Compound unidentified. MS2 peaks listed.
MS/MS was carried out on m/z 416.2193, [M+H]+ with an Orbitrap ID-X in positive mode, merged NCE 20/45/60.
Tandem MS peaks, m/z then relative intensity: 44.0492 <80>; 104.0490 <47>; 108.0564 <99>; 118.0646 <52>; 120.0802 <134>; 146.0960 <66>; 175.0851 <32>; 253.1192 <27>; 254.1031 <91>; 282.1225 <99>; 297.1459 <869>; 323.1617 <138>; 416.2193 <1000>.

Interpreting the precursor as [M+H]+ gives M = 416.2193 - 1.0073, i.e. 415.2120 Da.
A 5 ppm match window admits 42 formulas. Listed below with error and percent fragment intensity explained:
C23H25N7O -0.1 ppm, 100%
C20H34FN3OS2 -1.7 ppm, 98%
C20H26FN7O2 -2.8 ppm, 100%
C21H30N5O2P -4.1 ppm, 100%
C22H30ClN5O -4.5 ppm, 100%
Equal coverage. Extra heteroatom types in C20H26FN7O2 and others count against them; C23H25N7O stands (-0.1 ppm, RDBE 15).
Top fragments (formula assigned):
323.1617 C17H19N6O+, loss of C6H7N
297.1459 C15H17N6O+, loss of C8H9N
282.1225 C14H14N6O+, loss of C9H12N
254.1031 C13H12N5O+, loss of C10H14N2
146.0960 C10H12N+, loss of C13H14N6O
120.0802 C8H10N+, loss of C15H16N6O
118.0646 C8H8N+, loss of C15H18N6O
104.0490 C7H6N+, loss of C16H20N6O
44.0492 C2H6N+, loss of C21H20N6O
Annotation: COc1ccc(Nc2nc(N3CCN(c4ccccc4)CC3)c3cnn(C)c3n2)cc1, C23H25N7O
